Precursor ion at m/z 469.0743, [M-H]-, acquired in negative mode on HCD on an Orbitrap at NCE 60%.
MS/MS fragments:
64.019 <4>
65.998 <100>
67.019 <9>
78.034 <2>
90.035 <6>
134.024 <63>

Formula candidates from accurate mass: C14H20ClF5N4O4S (+0.4 ppm), C20H12F6N4O3 (+0.5 ppm), C11H20F6N2O9S (+4.7 ppm); 222 CHNOPSFCl formulas within 5 ppm. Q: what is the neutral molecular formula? C20H12F6N4O3. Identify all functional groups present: amide; benzene ring; furan; pyrazole; trifluoromethyl. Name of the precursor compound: Ceapin-A7. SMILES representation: O=C(Nc1cnn(Cc2ccc(C(F)(F)F)cc2C(F)(F)F)c1)c1cc(-c2ccco2)on1.
